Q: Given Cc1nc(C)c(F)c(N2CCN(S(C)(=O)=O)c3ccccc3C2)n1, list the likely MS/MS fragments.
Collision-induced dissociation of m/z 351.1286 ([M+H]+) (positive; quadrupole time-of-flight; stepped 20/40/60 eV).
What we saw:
Peak m/z|Relative
154.078|100
351.129|75
142.078|14
131.073|10
272.143|8
113.051|6
130.066|5
271.135|5
244.124|4
122.071|3
72.024|2
126.059|2
86.040|2
Collision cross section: 169.6
